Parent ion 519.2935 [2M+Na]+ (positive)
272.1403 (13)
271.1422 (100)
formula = C14H20N2O2
precursor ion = C28H40N4NaO4+
instrument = Bruker timsTOF Pro 2
collision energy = 20 eV
ccs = 229.7
